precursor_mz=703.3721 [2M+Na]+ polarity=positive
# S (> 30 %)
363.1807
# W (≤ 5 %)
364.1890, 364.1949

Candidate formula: C19H24N4O2
MS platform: Bruker timsTOF Pro 2
CE: 40 eV
CCS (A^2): 268.4
